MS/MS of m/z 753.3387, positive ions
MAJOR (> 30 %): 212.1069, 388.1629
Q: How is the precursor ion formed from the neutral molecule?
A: [2M+Na]+
Q: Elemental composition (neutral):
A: C21H23N3O3
Q: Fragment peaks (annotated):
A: 388.1629 C21H23N3NaO3+; 212.1069 C14H14NO+
Q: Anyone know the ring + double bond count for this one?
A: 12
Q: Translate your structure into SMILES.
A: CN(Cc1noc(C2CCOCC2)n1)c1ccccc1Oc1ccccc1
Q: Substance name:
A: N-methyl-N-{[5-(oxan-4-yl)-1,2,4-oxadiazol-3-yl]methyl}-2-phenoxyaniline
Q: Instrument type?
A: Bruker timsTOF Pro 2
Q: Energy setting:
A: 20/40/60 eV combined
Q: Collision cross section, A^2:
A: 263.9
